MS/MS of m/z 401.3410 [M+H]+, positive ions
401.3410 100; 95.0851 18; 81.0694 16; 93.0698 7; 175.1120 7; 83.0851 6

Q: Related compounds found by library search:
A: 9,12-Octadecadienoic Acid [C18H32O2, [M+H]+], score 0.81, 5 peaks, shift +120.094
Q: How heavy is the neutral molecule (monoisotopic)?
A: 400.3341
Q: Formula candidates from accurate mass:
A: C27H44O2 (-1.0 ppm), C22H45ClN4 (+1.1 ppm), C20H41FN6O (+2.8 ppm); 5 CHNOPSFCl formulas within 5 ppm
Q: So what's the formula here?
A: C27H44O2
Q: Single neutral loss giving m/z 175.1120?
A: C15H30O
Q: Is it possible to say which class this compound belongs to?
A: Lipids and lipid-like molecules > Steroids and steroid derivatives
Q: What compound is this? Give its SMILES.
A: CC(C)CCCC(C)C1CCC2C3C(=O)C=C4CC(O)CCC4(C)C3CCC12C
Q: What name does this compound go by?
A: 7-Ketocholesterol
Q: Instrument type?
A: Orbitrap ID-X
Q: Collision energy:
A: merged NCE 20/45/60
